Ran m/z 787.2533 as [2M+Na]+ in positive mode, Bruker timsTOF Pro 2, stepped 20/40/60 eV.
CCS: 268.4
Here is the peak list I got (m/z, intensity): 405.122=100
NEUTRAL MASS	382.1317
FORMULA	C24H18N2O3
